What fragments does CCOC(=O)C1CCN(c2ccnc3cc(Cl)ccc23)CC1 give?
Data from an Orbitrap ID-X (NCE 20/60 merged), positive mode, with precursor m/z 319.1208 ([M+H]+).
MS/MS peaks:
strong (>30%): 291.089 [C15H16ClN2O2+] 319.121 [C17H20ClN2O2+]
medium (5-30%): 164.026 [C9H7ClN+] 191.037 [C10H8ClN2+]
weak (<5%): 179.037 [C9H8ClN2+] 180.984 205.053 [C11H10ClN2+] 245.084 [C14H14ClN2+]
